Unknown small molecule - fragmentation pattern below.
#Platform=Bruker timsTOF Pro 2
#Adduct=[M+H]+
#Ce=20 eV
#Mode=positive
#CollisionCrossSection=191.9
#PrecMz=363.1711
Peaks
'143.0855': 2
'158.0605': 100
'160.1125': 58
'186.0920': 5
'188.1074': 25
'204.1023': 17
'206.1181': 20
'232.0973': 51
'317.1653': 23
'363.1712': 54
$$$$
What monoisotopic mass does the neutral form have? 362.1630
Assignment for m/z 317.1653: C21H21N2O+
So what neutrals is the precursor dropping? CH2O2 (formic acid (or H2O + CO)) to 317.1653
Which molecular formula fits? C22H22N2O3
RDBE: 13
Functional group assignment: carboxylic acid, amide, benzene ring, indole, piperidine
Name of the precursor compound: 1-(6-methyl-1H-indole-2-carbonyl)-4-phenylpiperidine-4-carboxylic acid
Which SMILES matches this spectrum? Cc1ccc2cc(C(=O)N3CCC(C(=O)O)(c4ccccc4)CC3)[nH]c2c1
